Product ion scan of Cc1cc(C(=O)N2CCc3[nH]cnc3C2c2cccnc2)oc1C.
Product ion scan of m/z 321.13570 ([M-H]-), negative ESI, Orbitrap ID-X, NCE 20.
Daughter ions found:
TALL (> 30 %) at m/z 170.07175 / 138.05543 / 321.13516.
MEDIUM (5–30 %) at m/z 93.04530 / 41.99808.
SHORT (≤ 5 %) at m/z 182.07156.
